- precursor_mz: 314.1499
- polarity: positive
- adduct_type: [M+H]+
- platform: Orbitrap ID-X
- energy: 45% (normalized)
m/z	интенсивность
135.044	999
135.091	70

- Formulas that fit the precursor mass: C17H19N3O3 (-0.1 ppm), C13H23F3NO2P (+2.5 ppm), C11H20N7O2P (+3.2 ppm), C14H20FN3O4 (-3.7 ppm); 17 CHNOPSFCl formulas within 5 ppm
- What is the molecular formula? C17H19N3O3
- Do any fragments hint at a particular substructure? 135.044 = methylenedioxybenzyl or methoxybenzoyl
- From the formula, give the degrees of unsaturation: 10
- Give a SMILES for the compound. Cc1nc2c([nH]1)CC(C(=O)NCc1ccc3c(c1)OCO3)CC2
